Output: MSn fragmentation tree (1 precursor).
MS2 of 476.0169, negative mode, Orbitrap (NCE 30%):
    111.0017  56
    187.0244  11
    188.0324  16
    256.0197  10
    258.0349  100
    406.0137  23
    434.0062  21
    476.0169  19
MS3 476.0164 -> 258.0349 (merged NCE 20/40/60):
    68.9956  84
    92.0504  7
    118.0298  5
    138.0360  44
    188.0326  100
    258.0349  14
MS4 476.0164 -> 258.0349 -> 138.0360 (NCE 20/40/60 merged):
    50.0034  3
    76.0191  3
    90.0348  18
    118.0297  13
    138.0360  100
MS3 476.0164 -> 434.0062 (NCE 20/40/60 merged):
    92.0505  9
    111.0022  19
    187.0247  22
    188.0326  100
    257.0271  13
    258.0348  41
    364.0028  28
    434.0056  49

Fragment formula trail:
C15H12F6N3O4S2- -(C2H2O)-> C13H10F6N3O3S2-
{"adduct": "[M-H]-", "formula": "C15H13F6N3O4S2", "smiles": "CC(=O)Nc1nc(C)c(S(=O)(=O)Nc2ccc(C(O)(C(F)(F)F)C(F)(F)F)cc2)s1"}
